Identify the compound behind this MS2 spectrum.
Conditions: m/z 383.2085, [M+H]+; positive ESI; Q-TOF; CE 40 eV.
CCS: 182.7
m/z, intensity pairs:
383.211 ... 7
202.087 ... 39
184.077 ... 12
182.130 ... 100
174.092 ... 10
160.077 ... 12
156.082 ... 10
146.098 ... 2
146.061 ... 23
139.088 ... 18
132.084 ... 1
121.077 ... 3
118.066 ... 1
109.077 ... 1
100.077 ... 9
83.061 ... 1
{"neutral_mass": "382.2005", "precursor_ion": "C21H27N4O3+", "fragments": "202.087 C12H12NO2+, 182.130 C9H16N3O+, 146.061 C9H8NO+", "diagnostic_ions": "100.077 = methylene-morpholinium", "formula": "C21H26N4O3", "rdbe": "11", "groups": "amide; lactam; benzene ring; morpholine; pyrazole", "smiles": "Cc1cnn(CC2CN(C(=O)CCCc3ccc4c(c3)CC(=O)N4)CCO2)c1"}
